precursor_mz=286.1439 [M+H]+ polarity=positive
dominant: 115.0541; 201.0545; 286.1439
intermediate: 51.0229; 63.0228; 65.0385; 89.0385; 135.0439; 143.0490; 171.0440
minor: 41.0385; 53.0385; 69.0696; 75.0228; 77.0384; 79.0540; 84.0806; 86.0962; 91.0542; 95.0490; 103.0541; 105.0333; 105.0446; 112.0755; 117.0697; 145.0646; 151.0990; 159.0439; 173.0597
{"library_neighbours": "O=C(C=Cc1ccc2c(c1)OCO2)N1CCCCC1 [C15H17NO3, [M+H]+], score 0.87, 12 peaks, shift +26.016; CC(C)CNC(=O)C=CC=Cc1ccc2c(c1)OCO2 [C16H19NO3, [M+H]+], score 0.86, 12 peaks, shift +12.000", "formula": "C17H19NO3", "precursor_ion": "C17H20NO3+", "fragments": "201.0545 C12H9O3+; 171.0440 C11H7O2+; 143.0490 C10H7O+; 135.0439 C8H7O2+; 115.0541 C9H7+", "rdbe": "9", "class": "Alkaloids and derivatives", "np_class": "Alkaloids > Lysine alkaloids", "smiles": "O=C(C=CC=Cc1ccc2c(c1)OCO2)N1CCCCC1", "name": "piperine", "reported_from": "Piper nigrum, Piper longum, Piper retrofractum, Piper guineense and others", "instrument": "Orbitrap ID-X, MSn scans merged into one pseudo-MS2", "collision_energy": "NCE 20/30/40/60 merged"}
